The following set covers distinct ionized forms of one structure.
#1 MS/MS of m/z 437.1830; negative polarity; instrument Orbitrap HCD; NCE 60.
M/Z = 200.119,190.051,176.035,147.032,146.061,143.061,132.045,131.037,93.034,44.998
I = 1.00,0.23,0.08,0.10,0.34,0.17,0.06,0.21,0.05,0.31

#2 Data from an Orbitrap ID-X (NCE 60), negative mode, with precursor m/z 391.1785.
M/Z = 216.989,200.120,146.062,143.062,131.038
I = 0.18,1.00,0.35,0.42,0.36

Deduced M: 392.1848 from 437.1830 as [M+HCOO]-; 392.1858 from 391.1785 as [M-H]-.
Question: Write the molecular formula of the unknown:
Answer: C22H24N4O3
Question: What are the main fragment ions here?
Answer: from the [M-H]- precursor, 200.120 C12H14N3-, 146.062 C9H8NO-, 143.062 C9H7N2-, 131.038 C8H5NO-
Question: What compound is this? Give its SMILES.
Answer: COc1cccc(C(=O)NCC(=O)N2CCC(c3c[nH]c4ncccc34)CC2)c1
